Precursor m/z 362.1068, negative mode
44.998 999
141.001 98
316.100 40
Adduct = [M+HCOO]-
Candidate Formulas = C17H19NO3S (+0.1 ppm), C12H20ClN5OS (+2.8 ppm), C11H25Cl2N3OS (-3.0 ppm); 25 CHNOPSFCl formulas within 5 ppm
Formula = C17H19NO3S
Fragments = 316.100 C17H18NO3S-
Name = N-benzyl-4-(phenylsulfonyl)butanamide
Smiles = O=C(CCCS(=O)(=O)c1ccccc1)NCc1ccccc1
Instrument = Orbitrap ID-X
Collision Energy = NCE 15/20/60 merged
